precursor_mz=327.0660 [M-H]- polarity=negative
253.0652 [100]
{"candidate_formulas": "C13H22ClFO2S2 (-0.3 ppm), C13H16N2O6S (+1.1 ppm), C16H12F4O3 (+3.1 ppm); 48 CHNOPSFCl formulas within 5 ppm", "formula": "C13H16N2O6S", "precursor_ion": "C13H15N2O6S-", "fragments": "253.0652 C11H13N2O3S-", "smiles": "O=C(C)N1CCCc2cc(S(=O)(=O)NOCC(=O)O)ccc21", "instrument": "Orbitrap ID-X", "collision_energy": "20% (normalized)"}
